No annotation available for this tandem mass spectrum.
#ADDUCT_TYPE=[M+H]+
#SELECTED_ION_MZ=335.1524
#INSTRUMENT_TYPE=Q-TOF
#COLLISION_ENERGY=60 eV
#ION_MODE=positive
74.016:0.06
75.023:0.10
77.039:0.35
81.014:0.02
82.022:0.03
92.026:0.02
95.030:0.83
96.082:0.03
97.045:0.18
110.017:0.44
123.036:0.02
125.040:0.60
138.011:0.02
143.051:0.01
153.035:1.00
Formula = C16H19FN4O3
Smiles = COc1ccc(C(=O)N2CCCC(O)(Cn3ccnn3)C2)cc1F
